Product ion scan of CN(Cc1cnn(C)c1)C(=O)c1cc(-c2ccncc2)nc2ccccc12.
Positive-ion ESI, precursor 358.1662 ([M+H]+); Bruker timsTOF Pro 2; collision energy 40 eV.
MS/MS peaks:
95.061: 17 [C5H7N2+]
124.088: 2 [C6H10N3+]
205.077: 9 [C14H9N2+]
206.085: 41 [C14H10N2+]
207.092: 54 [C14H11N2+]
233.072: 3 [C15H9N2O+]
234.103: 4 [C15H12N3+]
235.087: 2 [C15H11N2O+]
262.099: 31 [C16H12N3O+]
264.114: 100 [C16H14N3O+]
358.167: 26 [C21H20N5O+]
